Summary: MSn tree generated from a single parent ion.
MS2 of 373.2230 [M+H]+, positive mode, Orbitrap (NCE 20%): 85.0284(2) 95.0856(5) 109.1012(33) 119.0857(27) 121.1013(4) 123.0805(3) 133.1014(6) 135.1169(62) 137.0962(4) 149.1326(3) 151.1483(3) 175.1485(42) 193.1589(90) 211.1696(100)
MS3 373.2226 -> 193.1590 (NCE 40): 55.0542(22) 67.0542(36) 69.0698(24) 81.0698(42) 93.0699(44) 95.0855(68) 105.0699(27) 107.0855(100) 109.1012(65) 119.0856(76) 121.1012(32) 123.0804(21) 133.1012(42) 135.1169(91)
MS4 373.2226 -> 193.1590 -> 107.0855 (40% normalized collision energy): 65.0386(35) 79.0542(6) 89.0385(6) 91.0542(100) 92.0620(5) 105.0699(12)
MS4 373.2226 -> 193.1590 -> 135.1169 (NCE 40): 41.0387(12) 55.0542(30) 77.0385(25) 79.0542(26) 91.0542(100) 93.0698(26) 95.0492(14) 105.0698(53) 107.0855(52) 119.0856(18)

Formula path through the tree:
C19H33O7+ -(C6H12O6)-> C13H21O+ -(C5H10O)-> C8H11+
C19H33O7+ -(C6H12O6)-> C13H21O+ -(C3H6O)-> C10H15+
formula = C19H32O7
class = Fatty acyl glycosides
np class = Terpenoids / Apocarotenoids
name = 3,5,5-Trimethyl-4-[3-(beta-D-glucopyranosyloxy)butyl]-2-cyclohexene-1-one
smiles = CC1=CC(=O)CC(C)(C)C1CCC(C)OC1OC(CO)C(O)C(O)C1O
reported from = Epimedium sagittatum, Epimedium grandiflorum
